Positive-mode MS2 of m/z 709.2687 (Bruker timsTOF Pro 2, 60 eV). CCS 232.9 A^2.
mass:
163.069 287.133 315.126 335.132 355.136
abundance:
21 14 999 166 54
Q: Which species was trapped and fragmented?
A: [2M+H]+
Q: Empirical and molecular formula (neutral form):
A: C16H17F3N4O2
Q: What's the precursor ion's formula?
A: C32H35F6N8O4+
Q: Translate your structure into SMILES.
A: Cn1ccc(C(=O)NCC2CCc3nc(C(F)(F)F)cn3C2)cc1=O
